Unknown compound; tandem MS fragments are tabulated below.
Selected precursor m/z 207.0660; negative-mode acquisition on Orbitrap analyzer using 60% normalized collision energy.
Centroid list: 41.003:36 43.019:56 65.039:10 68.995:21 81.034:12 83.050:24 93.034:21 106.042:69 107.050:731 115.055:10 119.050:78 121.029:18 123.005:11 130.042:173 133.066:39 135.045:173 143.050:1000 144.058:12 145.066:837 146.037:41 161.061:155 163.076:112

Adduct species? [M-H]-
Determine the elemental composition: C11H12O4
Identify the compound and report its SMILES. O=C(O)c1ccc2c(c1O)CCCC2O
